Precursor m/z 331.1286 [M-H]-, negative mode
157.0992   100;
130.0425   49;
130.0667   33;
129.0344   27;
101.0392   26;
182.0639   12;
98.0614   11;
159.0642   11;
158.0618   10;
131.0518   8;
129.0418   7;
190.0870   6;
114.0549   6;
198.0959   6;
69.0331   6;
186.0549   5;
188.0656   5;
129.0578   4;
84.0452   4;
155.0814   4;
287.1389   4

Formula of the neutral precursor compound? C17H20N2O5. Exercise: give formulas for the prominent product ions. 157.0992 C7H13N2O2-; 130.0667 C9H8N-; 130.0425 C9H6O-. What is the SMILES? CC(=O)NCC1CN(Cc2ccc3oc(C(=O)O)cc3c2)CCO1. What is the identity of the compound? 5-{[2-(acetamidomethyl)morpholin-4-yl]methyl}-1-benzofuran-2-carboxylic acid. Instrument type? Bruker timsTOF Pro 2. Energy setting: 40 eV. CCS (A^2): 204.7.
